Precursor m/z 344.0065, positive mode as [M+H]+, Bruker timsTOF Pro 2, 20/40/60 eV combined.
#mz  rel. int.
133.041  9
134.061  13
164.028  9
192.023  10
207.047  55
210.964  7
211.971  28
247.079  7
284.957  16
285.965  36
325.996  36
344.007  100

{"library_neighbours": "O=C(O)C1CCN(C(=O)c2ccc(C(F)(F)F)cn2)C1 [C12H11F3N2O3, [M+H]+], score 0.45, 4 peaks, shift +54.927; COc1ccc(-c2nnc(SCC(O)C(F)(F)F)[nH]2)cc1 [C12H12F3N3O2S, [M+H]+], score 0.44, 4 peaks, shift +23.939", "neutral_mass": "342.9990", "formula": "C12H14BrN3O2S", "fragments": "325.996 C12H13BrN3OS+, 285.965 C9H9BrN3OS+, 247.079 C12H13N3OS+", "smiles": "COc1ccc(-c2nnc(SCCCO)[nH]2)cc1Br", "name": "3-{[5-(3-bromo-4-methoxyphenyl)-4H-1,2,4-triazol-3-yl]sulfanyl}propan-1-ol"}
